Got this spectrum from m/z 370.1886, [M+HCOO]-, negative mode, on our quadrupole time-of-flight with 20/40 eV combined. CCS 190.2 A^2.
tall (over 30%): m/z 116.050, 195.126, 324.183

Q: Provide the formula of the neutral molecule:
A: C18H23N5O
Q: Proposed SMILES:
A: O=C(NCCc1cccc(C#N)c1)NCc1nccn1CC(C)C
